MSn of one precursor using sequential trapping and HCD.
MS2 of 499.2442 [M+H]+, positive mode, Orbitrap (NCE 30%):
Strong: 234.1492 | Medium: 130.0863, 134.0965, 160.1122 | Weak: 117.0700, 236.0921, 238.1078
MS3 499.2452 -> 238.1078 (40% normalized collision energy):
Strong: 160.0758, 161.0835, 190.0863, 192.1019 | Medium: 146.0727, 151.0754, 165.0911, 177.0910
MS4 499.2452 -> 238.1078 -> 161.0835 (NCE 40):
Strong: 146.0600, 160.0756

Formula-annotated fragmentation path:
C27H35N2O7+ -(C15H19NO3)-> C12H16NO4+ -(C2H5O3)-> C10H11NO+
Q: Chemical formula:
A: C27H34N2O7
Q: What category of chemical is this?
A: Amino acids, peptides, and analogues
Q: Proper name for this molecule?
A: Moexipril
Q: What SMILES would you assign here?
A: O=C(O)C1Cc2cc(OC)c(OC)cc2CN1C(=O)C(C)NC(CCc1ccccc1)C(=O)OCC
